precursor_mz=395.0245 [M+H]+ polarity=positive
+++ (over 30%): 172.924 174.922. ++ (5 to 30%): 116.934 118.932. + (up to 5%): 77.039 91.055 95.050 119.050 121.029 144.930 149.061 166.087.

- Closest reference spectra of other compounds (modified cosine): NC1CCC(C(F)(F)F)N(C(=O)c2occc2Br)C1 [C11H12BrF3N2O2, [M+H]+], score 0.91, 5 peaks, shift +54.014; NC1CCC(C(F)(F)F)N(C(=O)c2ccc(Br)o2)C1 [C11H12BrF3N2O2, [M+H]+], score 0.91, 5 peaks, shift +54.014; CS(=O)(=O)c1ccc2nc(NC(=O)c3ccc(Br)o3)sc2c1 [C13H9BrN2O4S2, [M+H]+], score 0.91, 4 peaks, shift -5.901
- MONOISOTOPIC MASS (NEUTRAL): 394.0164
- Give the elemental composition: C16H15BrN2O5
- Moieties: amide; benzene ring; furan; aryl bromide
- Identify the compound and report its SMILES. O=C(CNC(=O)c1ccc(Br)o1)NCC1COc2ccccc2O1
- Instrument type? Bruker timsTOF Pro 2
- Which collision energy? 60 eV
- CCS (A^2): 172.6
